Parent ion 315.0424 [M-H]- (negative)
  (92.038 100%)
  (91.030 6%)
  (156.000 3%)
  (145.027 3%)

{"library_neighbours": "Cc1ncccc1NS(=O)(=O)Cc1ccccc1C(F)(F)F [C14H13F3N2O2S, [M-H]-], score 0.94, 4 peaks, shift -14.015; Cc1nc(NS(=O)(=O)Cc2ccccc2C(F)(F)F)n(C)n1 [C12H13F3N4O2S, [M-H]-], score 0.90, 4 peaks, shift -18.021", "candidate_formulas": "C8H17N2O7PS (+0.8 ppm), C13H11F3N2O2S (+1.1 ppm), C8H10Cl2N10 (+9.4 ppm); 84 CHNOPSFCl formulas within 10 ppm", "formula": "C13H11F3N2O2S", "precursor_ion": "C13H10F3N2O2S-", "fragments": "156.000 C5H4N2O2S-; 92.038 C5H4N2-; 91.030 C5H3N2-", "name": "N-(pyridin-4-yl)-1-[2-(trifluoromethyl)phenyl]methanesulfonamide", "smiles": "O=S(=O)(Cc1ccccc1C(F)(F)F)Nc1ccncc1", "instrument": "Bruker timsTOF Pro 2", "collision_energy": "40 eV", "ccs": "160.9"}
